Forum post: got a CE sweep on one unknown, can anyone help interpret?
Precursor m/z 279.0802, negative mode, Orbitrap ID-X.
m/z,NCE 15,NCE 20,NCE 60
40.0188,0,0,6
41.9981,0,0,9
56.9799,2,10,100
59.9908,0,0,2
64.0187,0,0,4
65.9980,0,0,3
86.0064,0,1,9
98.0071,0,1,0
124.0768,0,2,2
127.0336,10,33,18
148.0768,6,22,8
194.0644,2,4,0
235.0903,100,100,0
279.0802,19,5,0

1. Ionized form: [M-H]-
2. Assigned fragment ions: 235.0903 C12H15N2OS-; 127.0336 C5H7N2S-
3. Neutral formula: C13H16N2O3S
4. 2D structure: O=C(O)c1csc(CCNC(=O)C2CC=CCC2)n1
